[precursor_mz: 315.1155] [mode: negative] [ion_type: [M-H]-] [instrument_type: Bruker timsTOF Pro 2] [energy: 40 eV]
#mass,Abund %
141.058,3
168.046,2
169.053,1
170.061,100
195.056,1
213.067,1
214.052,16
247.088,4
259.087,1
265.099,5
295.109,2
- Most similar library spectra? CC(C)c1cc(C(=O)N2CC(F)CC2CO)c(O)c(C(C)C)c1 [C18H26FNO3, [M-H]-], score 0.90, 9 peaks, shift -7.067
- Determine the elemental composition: C17H17FN2O3
- What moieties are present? amide, alcohol, benzene ring, pyridine, pyrrolidine
- Putative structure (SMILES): N1(C(=O)c2ccc(-c3ccccc3)[nH]c2=O)CC(F)CC1CO
